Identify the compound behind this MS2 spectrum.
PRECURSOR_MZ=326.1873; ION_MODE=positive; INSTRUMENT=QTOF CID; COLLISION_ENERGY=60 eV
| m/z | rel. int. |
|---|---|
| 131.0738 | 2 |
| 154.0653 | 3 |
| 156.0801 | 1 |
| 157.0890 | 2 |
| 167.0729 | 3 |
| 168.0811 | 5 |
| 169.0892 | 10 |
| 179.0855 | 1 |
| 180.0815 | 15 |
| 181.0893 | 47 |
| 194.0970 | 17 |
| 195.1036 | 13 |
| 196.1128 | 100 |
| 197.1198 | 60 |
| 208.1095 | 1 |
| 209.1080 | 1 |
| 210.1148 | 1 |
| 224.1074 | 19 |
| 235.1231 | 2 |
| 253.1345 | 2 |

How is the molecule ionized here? [M+H]+. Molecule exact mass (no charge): 325.1790. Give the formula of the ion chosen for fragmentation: C19H24N3O2+. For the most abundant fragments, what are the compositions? 224.1074 C15H14NO+; 197.1198 C14H15N+; 196.1128 C14H14N+; 195.1036 C14H13N+; 194.0970 C14H12N+; 181.0893 C13H11N+; 180.0815 C13H10N+; 169.0892 C12H11N+. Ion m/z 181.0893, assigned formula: C13H11N+. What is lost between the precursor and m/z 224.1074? C4H10N2O. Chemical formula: C19H23N3O2. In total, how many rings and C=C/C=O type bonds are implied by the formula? 10. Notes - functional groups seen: amide; benzene ring; pyridine. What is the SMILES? CCNC(=O)CNC(=O)c1c2c(nc3ccc(C)cc13)CCCC2.
